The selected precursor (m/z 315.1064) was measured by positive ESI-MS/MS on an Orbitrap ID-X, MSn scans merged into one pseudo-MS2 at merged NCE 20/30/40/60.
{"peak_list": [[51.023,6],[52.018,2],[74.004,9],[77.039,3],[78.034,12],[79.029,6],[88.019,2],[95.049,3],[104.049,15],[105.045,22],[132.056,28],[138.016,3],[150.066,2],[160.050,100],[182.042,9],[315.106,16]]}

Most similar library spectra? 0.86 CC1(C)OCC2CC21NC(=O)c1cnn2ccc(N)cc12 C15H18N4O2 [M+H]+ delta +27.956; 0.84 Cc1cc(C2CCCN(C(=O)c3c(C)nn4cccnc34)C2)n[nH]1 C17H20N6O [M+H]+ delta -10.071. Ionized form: [M+H]+. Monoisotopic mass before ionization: 314.0991. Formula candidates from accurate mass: C13H13F3N4O2 (+0.2 ppm), C11H18N6OS2 (+2.5 ppm), C16H15FN4S (-3.3 ppm), C9H20FN4O3PS (+4.3 ppm); 28 CHNOPSFCl formulas within 5 ppm. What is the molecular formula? C13H13F3N4O2. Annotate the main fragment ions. 182.042 C6H7F3NO2+; 160.050 C8H6N3O+; 132.056 C7H6N3+; 51.023 C4H3+. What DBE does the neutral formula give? 8. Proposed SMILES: Nc1ccn2ncc(C(=O)N3CCOC(C(F)(F)F)C3)c2c1.
